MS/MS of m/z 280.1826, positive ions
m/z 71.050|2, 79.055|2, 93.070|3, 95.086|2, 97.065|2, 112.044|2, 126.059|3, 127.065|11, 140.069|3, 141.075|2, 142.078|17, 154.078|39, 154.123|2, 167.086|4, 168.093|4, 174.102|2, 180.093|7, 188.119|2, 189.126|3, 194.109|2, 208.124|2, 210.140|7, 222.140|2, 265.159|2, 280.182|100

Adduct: [M+H]+
Formula: C15H22FN3O
Fragments: 154.078 C7H9FN3+, 142.078 C6H9FN3+, 127.065 C6H8FN2+
Smiles: CCc1ncnc(N2CCC(C3CCCO3)CC2)c1F
Instrument: Bruker timsTOF Pro 2
Collision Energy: 40 eV
Ccs: 166.8
